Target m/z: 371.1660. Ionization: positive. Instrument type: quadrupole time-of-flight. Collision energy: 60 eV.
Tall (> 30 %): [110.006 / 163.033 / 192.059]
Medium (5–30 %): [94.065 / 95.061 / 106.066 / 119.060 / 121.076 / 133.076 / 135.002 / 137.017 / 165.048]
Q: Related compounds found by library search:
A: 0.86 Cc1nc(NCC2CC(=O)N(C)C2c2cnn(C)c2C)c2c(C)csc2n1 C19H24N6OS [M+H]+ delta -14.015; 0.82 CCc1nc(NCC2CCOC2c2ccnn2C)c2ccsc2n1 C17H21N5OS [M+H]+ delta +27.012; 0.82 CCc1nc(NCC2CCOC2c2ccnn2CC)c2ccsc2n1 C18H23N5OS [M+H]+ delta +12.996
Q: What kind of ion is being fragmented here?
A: [M+H]+
Q: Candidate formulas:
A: C18H22N6OS (+3.1 ppm), C15H20F2N6O3 (+6.0 ppm), C15H28F2N2O2S2 (+7.3 ppm), C9H23ClF4N8O (-8.7 ppm); 83 CHNOPSFCl formulas within 10 ppm
Q: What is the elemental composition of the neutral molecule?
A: C18H22N6OS
Q: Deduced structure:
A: CCc1nc(NCC2CC(=O)N(C)C2c2cnn(C)c2)c2ccsc2n1
